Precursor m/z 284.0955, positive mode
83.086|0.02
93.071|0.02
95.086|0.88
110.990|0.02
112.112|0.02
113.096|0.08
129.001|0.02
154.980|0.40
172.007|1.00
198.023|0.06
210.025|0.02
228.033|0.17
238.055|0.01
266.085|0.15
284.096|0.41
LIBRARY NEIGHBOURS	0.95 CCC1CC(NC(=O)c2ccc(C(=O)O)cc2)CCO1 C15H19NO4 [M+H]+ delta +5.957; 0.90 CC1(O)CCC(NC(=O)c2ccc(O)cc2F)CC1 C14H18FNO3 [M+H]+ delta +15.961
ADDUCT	[M+H]+
CANDIDATE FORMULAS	C13H17NO4S (+1.4 ppm), C14H10FN5O (+4.5 ppm), C12H20Cl2FNO (-8.4 ppm); 27 CHNOPSFCl formulas within 10 ppm
FORMULA	C13H17NO4S
NEUTRAL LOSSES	H2O (water) to 266.085
SMILES	CCC1CC(NC(=O)c2ccc(C(=O)O)s2)CCO1
INSTRUMENT	Bruker timsTOF Pro 2
COLLISION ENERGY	20 eV
CCS	164.1
